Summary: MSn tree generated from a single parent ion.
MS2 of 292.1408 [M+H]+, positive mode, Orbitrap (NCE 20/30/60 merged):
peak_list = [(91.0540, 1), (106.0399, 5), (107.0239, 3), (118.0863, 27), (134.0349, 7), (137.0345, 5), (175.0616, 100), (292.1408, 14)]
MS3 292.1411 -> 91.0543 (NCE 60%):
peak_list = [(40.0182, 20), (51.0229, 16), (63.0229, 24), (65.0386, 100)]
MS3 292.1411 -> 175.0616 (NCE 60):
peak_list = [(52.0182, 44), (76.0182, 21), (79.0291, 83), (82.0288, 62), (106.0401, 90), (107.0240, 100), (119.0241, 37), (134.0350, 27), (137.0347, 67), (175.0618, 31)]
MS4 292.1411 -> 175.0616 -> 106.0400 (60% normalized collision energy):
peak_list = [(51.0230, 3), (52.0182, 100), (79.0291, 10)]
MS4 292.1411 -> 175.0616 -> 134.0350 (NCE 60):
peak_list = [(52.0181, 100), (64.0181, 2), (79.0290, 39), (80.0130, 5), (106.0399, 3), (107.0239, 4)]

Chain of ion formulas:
C13H18N5O3+ -(C5H11NO2)-> C8H7N4O+ -(C2H3N)-> C6H4N3O+
{"formula": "C13H17N5O3", "smiles": "Cc1nc2ccc(NC(=O)N3CC(O)CC3CO)cn2n1"}
